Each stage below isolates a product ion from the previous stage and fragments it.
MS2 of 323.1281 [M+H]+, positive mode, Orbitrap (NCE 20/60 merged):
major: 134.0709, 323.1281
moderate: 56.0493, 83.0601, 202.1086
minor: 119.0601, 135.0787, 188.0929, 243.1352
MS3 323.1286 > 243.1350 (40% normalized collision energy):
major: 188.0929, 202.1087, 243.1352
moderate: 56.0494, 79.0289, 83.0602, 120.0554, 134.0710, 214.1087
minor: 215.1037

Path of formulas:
C13H19N6O2S+ -(CH4O2S)-> C12H15N6+
- Formula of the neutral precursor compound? C13H18N6O2S
- Top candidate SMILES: Cc1nccn1-c1ccc(N2CCN(S(C)(=O)=O)CC2)nn1
